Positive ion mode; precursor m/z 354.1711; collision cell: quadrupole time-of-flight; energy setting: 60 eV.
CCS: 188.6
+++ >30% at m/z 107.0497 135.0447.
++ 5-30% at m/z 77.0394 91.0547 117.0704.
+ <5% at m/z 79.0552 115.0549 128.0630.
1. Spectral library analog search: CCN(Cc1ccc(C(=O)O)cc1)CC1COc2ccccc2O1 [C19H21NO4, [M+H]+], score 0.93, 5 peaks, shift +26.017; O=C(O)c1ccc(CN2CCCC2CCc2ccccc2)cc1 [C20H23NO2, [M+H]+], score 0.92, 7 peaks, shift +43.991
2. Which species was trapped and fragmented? [M+H]+
3. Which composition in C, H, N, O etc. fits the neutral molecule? C21H23NO4
4. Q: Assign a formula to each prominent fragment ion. 135.0447 C8H7O2+, 117.0704 C9H9+, 115.0549 C9H7+, 107.0497 C7H7O+, 91.0547 C7H7+, 79.0552 C6H7+, 77.0394 C6H5+
5. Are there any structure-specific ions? 91.0547 = benzyl/tropylium, 77.0394 = phenyl
6. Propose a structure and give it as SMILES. CN(Cc1ccc(C(=O)O)cc1)C(=O)C1CCCOC1c1ccccc1
7. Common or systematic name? 4-{[N-methyl-1-(2-phenyloxan-3-yl)formamido]methyl}benzoic acid
